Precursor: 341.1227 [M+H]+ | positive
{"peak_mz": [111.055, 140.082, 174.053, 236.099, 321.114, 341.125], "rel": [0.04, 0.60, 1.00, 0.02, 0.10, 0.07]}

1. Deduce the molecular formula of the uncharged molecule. C15H15F3N4O2
2. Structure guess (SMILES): O=C(CNc1cccc(C(F)(F)F)c1)NCc1nc(C2CC2)no1
3. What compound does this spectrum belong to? N-[(3-cyclopropyl-1,2,4-oxadiazol-5-yl)methyl]-2-{[3-(trifluoromethyl)phenyl]amino}acetamide
4. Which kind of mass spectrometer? Bruker timsTOF Pro 2
5. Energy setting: 20 eV
6. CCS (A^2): 171.9
